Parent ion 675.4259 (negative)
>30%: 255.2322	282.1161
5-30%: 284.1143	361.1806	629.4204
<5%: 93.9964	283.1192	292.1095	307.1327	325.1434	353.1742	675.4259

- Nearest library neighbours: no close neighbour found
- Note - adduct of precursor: [M+HCOO]-
- What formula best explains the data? C38H59FO6
- Main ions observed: 629.4204 C38H58FO6-; 255.2322 C16H31O2-
- What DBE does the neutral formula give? 9
- State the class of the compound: Steroids and steroid derivatives / Pregnane steroids
- Predicted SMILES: CCCCCCCCCCCCCCCC(=O)OCC(=O)C1(O)C(C)CC2C3CCC4=CC(=O)C=CC4(C)C3(F)C(O)CC21C
- Title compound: dexamethasone palmitate
- MS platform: Orbitrap ID-X
- CE: stepped or merged NCE 15/20/60
